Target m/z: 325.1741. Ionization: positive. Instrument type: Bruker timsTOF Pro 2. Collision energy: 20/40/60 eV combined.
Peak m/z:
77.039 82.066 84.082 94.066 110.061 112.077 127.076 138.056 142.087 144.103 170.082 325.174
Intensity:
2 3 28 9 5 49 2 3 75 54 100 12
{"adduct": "[M+H]+", "formula": "C14H23F3N2O3", "smiles": "CCC(C)C(NC(=O)N1CCC(C(=O)OC)CC1)C(F)(F)F"}
